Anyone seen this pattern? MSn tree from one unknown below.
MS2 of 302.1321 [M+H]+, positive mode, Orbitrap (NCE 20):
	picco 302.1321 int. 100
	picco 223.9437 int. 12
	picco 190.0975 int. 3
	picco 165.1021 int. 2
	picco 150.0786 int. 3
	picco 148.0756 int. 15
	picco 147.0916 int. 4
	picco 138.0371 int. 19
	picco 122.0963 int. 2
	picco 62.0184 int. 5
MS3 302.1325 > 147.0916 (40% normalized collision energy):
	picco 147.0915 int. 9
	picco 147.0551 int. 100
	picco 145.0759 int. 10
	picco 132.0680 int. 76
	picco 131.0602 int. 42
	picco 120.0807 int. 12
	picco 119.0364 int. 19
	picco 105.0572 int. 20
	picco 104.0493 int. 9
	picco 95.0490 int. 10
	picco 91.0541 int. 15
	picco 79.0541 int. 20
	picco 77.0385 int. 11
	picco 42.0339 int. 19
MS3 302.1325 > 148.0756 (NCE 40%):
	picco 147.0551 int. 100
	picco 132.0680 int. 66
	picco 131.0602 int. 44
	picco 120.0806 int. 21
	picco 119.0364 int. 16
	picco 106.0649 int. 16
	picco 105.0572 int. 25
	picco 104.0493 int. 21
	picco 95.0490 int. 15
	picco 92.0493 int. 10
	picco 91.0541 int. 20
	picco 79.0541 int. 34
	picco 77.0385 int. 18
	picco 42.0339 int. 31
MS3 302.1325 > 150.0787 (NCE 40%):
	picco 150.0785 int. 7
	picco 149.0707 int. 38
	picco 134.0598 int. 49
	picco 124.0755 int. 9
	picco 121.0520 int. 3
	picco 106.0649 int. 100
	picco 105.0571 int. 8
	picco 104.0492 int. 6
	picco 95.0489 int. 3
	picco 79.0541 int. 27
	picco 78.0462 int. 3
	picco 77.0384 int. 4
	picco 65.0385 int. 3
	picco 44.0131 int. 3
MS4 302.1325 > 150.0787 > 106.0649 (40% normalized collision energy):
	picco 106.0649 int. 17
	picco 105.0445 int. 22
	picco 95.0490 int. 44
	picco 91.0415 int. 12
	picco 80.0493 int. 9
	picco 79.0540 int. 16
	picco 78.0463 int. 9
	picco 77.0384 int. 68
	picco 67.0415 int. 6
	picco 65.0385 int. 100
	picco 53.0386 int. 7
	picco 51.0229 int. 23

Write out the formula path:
C16H20N3OS+ -(C7H9NOS)-> C9H11N2+
C16H20N3OS+ -(C7H10N2S)-> C9H10NO+
C16H20N3OS+ -(C8H10NS)-> C8H10N2O+ -(CH2NO)-> C7H8N+
Anyone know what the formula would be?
C16H19N3OS
Name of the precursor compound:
3-(dimethylamino)-N'-[(5-ethyl-2-thienyl)methylene]benzohydrazide
Connectivity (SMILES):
CCc1ccc(C=NNC(=O)c2cccc(N(C)C)c2)s1
